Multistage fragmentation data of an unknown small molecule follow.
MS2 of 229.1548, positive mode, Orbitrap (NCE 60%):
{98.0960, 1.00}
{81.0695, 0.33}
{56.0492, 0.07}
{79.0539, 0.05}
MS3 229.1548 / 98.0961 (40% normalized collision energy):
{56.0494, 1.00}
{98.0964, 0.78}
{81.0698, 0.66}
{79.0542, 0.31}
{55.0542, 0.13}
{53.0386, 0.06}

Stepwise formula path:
C11H21N2O3+, minus C5H9NO3 gives C6H12N+
By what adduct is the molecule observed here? [M+H]+
What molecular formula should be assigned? C11H20N2O3
Resolved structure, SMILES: CC(C)NC(=O)NC1(C(=O)O)CCCCC1
